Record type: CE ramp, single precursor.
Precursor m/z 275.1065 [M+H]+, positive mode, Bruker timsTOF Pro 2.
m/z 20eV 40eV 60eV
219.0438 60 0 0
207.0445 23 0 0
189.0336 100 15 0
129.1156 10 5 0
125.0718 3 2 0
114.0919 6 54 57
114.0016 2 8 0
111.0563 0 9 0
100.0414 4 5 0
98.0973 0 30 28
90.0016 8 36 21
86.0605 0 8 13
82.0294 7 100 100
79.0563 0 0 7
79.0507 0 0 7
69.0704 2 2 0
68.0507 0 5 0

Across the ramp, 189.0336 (C6H9N2O3S+) is the base peak at the low end and 82.0294 (C4H4NO+) at the high end.
Question: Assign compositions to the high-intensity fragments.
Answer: 219.0438 C7H11N2O4S+; 207.0445 C6H11N2O4S+; 189.0336 C6H9N2O3S+; 129.1156 C7H15NO+; 114.0919 C6H12NO+; 98.0973 C6H12N+; 90.0016 C2H4NOS+; 86.0605 C4H8NO+
Question: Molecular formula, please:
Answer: C11H18N2O4S
Question: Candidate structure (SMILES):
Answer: CC(C)C1CN(S(=O)(=O)Cc2ccon2)CCO1
